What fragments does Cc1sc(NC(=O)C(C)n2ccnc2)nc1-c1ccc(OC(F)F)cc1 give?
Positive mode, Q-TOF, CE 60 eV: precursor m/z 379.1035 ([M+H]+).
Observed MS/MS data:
m/z=216.0722 rel=100 / m/z=283.0720 rel=86 ion=C13H13F2N2OS+ / m/z=147.0268 rel=67 / m/z=215.0648 rel=40 / m/z=165.0376 rel=35 / m/z=233.0750 rel=28 / m/z=189.0555 rel=22 / m/z=215.0318 rel=17 / m/z=150.0140 rel=17 / m/z=188.0535 rel=16 / m/z=131.0496 rel=16 / m/z=257.0568 rel=16 ion=C11H11F2N2OS+ / m/z=175.0270 rel=12 / m/z=182.0541 rel=12 / m/z=132.0568 rel=11 / m/z=256.0609 rel=11 / m/z=181.0466 rel=10 / m/z=213.0190 rel=10 / m/z=263.0660 rel=9 / m/z=214.0264 rel=9
Ion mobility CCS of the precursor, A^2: 196.5
